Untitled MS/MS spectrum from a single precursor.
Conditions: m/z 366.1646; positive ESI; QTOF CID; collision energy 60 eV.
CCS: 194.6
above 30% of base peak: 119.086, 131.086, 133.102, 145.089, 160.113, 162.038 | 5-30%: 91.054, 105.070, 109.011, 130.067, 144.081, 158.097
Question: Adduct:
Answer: [M+H]+
Question: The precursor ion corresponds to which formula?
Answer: C21H24N3OS+
Question: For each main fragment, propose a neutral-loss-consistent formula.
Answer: 162.038 C9H8NS+, 160.113 C11H14N+, 131.086 C10H11+
Question: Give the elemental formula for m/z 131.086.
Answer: C10H11+
Question: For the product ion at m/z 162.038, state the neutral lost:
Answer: C12H16N2O
Question: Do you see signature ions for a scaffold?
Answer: 91.054 = benzyl/tropylium
Question: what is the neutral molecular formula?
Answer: C21H23N3OS
Question: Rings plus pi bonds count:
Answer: 12
Question: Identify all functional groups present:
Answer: amide; tertiary amine; benzene ring; thiazole
Question: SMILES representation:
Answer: Cc1ccc2c(c1)CCN(CC(=O)NCCc1nc3ccccc3s1)C2
Question: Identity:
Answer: N-[2-(1,3-benzothiazol-2-yl)ethyl]-2-(6-methyl-1,2,3,4-tetrahydroisoquinolin-2-yl)acetamide
